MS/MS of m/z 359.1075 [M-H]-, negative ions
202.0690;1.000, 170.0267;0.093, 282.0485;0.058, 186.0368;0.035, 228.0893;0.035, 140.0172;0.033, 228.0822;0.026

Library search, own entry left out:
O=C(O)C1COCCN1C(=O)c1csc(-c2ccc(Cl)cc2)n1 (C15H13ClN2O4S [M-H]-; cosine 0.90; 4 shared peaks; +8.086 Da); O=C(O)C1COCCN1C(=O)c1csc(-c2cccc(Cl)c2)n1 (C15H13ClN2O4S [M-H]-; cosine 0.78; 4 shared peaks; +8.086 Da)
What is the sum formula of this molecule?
C18H20N2O4S
Which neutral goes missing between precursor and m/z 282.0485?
C3H9O2
Compound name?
4-{2-[4-(propan-2-yl)phenyl]-1,3-thiazole-4-carbonyl}morpholine-3-carboxylic acid
Connectivity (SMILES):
CC(C)c1ccc(-c2nc(C(=O)N3CCOCC3C(=O)O)cs2)cc1
Instrument:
Bruker timsTOF Pro 2
CE:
60 eV
Collision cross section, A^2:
257.2
